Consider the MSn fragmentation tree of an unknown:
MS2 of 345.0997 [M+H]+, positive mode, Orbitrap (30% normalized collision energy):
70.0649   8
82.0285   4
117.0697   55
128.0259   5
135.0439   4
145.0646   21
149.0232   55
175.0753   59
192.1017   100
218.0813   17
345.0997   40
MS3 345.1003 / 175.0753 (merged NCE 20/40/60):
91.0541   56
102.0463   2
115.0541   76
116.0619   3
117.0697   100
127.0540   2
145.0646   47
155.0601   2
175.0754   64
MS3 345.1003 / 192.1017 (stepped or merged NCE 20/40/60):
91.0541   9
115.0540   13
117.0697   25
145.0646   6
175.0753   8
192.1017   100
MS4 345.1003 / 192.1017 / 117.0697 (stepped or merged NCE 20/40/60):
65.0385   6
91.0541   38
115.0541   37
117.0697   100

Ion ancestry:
C18H18ClN2O3+, minus C7H7ClN2O gives C11H11O2+
C18H18ClN2O3+, minus C7H4ClNO gives C11H14NO2+, minus C2H5NO2 gives C9H9+
{"formula": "C18H17ClN2O3", "smiles": "O=C(Nc1ccccc1Cl)N1CCC(c2ccc3c(c2)OCO3)C1"}
